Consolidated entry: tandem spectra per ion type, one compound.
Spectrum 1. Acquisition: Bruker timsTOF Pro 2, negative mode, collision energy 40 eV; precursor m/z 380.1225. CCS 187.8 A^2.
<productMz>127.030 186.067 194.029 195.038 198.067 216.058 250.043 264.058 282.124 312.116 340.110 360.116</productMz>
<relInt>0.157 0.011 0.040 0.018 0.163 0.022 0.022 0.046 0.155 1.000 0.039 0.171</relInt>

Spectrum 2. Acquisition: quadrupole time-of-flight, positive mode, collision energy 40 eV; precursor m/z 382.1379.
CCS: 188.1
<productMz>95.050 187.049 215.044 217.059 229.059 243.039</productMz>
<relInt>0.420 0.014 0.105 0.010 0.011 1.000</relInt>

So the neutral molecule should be 381.1298 from 380.1225 as [M-H]-; 381.1306 from 382.1379 as [M+H]+.
FORMULA: C18H18F3N3O3
FRAGMENTS: from the [M-H]- precursor, 360.116 C18H16F2N3O3-, 312.116 C17H15FN3O2-, 282.124 C16H16N3O2-, 198.067 C11H8N3O-, 127.030 C8H3N2-
SMILES: CCN(Cc1occc1C)C(=O)c1ccc2c(c1)[nH]c(=O)n2CC(F)(F)F
